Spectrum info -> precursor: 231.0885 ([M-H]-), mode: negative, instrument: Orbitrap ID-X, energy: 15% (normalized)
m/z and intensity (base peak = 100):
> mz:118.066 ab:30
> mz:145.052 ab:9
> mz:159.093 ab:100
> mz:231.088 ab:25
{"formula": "C11H12N4O2", "rdbe": "8", "groups": "carboxylic acid; pyridine", "smiles": "n1ccccc1-c1cn(C(C)(C)C(=O)O)nn1"}
